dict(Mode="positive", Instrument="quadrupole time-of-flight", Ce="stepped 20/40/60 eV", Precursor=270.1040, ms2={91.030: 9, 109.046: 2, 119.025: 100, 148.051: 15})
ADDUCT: [M+H]+
NEUTRAL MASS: 269.0964
PRECURSOR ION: C15H13FN3O+
FRAGMENTS: 148.051 C7H6N3O+, 119.025 C6H3N2O+
DIAGNOSTIC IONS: 109.046 = fluorobenzyl
FORMULA: C15H12FN3O
RDBE: 11
GROUPS: amide, nitrile, benzene ring, aryl fluoride
SMILES: N#Cc1cc(C(=O)N2CCC2c2ccccc2F)c[nH]1
